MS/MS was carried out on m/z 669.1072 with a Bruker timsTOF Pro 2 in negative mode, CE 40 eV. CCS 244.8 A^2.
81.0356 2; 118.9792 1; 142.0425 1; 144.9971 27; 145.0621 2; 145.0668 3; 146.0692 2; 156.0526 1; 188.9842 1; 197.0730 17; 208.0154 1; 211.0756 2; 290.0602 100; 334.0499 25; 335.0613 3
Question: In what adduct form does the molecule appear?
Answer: [2M-H]-
Question: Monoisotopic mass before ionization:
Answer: 335.0576
Question: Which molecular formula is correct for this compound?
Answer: C14H13N3O5S
Question: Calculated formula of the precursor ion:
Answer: C28H25N6O10S2-
Question: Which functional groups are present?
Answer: carboxylic acid; aniline nitrogen; nitrile; sulfonamide; benzene ring; furan
Question: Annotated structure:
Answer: CNc1ccc(C#N)cc1NS(=O)(=O)c1cc(C(=O)O)oc1C
